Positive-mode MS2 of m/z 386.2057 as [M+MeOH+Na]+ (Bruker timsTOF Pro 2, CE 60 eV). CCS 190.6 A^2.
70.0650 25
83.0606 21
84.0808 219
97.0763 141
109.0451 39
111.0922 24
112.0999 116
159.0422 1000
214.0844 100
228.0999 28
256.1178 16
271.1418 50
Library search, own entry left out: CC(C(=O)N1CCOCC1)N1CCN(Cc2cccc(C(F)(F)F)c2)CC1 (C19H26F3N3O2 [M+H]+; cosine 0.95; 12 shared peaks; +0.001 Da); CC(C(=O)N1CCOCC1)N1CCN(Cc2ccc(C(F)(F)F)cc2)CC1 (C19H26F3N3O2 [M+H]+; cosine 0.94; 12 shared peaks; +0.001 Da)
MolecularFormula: C18H25N3O3
Best-matching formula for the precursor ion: C19H29N3NaO4+
Inferred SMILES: CCc1cccc(C(=O)N2CCC(C3CCC(C(N)=O)O3)CC2)n1
